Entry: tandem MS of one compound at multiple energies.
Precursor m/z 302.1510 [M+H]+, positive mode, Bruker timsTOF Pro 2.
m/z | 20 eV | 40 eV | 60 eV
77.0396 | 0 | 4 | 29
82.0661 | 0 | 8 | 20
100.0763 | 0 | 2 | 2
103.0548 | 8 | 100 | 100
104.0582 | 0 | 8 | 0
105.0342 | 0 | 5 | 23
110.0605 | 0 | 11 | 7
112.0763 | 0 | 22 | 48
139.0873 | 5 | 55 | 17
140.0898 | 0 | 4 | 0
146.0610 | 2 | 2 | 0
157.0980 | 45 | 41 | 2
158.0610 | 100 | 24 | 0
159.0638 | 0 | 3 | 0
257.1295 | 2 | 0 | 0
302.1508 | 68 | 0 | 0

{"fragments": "158.0610 C10H8NO+, 157.0980 C7H13N2O2+, 139.0873 C7H11N2O+, 112.0763 C6H10NO+, 110.0605 C6H8NO+, 82.0661 C5H8N+, 77.0396 C6H5+", "formula": "C16H19N3O3", "smiles": "NC(=O)C1(O)CCCN(Cc2ncc(-c3ccccc3)o2)C1"}
